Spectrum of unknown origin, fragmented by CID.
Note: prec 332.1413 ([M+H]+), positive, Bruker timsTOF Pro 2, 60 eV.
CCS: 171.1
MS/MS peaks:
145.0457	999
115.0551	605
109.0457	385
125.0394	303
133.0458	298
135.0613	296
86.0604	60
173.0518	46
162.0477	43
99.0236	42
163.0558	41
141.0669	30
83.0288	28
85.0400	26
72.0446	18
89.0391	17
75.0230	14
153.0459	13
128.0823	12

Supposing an [M+H]+ ion, M works out to 332.1413 - 1.0073 = 331.1340 Da.
Formula: C17H18FN3O3, +2.4 ppm, RDBE 10 (one of 56 candidates at 10 ppm).
Breaking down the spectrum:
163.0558 C10H8FO+, loss of C7H11N3O2
145.0457 C10H6F+, loss of C7H13N3O3
135.0613 C9H8F+, loss of C8H11N3O3
133.0458 C9H6F+, loss of C8H13N3O3
109.0457 C7H6F+, loss of C10H13N3O3; fluorobenzyl
86.0604 C4H8NO+, loss of C13H11FN2O2
Substructures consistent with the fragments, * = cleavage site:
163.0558 *C(=O)C1CC1c1ccccc1F
135.0613 *C1CC1c1ccccc1F
133.0458 *C1CC1c1ccccc1F
109.0457 *C(*)c1ccccc1F
Best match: Cc1nnc(C2CN(C(=O)C3CC3c3ccccc3F)CCO2)o1 [C17H18FN3O3]
